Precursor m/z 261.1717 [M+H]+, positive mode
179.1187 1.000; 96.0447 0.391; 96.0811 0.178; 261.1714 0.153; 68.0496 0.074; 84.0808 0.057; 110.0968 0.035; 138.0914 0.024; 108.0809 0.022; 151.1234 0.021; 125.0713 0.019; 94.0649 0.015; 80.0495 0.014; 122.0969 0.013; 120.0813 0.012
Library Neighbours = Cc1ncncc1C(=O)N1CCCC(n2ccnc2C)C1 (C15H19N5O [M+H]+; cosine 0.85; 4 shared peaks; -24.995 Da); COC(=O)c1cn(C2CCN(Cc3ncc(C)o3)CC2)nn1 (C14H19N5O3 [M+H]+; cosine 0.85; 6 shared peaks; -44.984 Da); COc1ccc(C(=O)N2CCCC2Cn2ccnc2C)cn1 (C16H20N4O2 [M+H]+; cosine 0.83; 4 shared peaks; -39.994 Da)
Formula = C14H20N4O
Fragments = 179.1187 C10H15N2O+, 96.0811 C6H10N+, 96.0447 C5H6NO+, 84.0808 C5H10N+, 68.0496 C4H6N+
Groups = tertiary amine, pyrrolidine, pyrazole
Smiles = Cc1cnn(CC2CCCN2Cc2cc(C)no2)c1
Instrument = Bruker timsTOF Pro 2
Collision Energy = stepped 20/40/60 eV
Ccs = 159.9
